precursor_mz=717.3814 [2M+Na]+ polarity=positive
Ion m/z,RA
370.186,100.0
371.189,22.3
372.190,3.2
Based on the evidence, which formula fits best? C17H25N5O3. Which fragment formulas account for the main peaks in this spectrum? 370.186 C17H25N5NaO3+. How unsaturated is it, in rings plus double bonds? 8. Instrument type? Bruker timsTOF Pro 2. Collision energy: 20 eV. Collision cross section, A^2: 275.1.
